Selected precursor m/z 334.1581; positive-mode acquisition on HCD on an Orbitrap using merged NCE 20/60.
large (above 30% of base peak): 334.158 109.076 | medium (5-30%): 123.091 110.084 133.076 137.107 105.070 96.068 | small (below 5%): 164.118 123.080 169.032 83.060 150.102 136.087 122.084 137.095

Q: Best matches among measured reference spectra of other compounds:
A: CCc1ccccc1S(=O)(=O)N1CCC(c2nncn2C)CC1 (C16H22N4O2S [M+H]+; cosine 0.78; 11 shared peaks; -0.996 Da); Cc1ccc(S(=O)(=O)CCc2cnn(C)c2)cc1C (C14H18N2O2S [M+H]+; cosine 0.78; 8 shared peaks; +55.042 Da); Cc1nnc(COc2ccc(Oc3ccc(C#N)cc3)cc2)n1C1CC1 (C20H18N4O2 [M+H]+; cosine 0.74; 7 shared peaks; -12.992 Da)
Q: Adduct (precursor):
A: [M+H]+
Q: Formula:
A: C17H23N3O2S
Q: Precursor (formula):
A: C17H24N3O2S+
Q: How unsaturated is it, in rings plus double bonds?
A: 8
Q: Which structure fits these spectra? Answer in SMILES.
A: Cc1ccc(S(=O)(=O)N2CCC(c3cncn3C)CC2)cc1C
